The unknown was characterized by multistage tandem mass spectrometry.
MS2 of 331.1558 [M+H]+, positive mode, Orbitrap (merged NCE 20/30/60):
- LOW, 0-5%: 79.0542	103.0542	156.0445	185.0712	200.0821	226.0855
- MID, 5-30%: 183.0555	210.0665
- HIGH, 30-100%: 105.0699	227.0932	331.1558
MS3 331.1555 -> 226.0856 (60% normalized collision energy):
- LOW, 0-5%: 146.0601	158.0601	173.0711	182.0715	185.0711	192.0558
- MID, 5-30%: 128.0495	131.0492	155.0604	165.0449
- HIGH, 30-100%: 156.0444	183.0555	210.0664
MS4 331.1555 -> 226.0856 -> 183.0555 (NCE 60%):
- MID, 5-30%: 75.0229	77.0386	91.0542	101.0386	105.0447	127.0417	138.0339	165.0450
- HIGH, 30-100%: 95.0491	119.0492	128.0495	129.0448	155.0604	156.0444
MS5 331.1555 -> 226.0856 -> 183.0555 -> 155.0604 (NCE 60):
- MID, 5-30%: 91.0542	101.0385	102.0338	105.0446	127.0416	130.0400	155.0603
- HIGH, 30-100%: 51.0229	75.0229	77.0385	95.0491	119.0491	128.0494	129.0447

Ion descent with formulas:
C20H19N4O+ -(C8H9)-> C12H10N4O+ -(CH3N2)-> C11H7N2O+ -(CO)-> C10H7N2+
1. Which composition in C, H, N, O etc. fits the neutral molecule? C20H18N4O
2. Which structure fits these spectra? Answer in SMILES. CC(Nc1ncnc2[nH]c(-c3ccc(O)cc3)cc12)c1ccccc1
